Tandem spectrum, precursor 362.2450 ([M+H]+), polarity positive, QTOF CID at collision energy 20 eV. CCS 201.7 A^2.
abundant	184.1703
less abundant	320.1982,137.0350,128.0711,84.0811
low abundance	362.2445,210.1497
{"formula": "C20H31N3O3", "smiles": "CC(C)Oc1ncccc1NC(=O)N1CCC(OCC2CCCC2)CC1"}
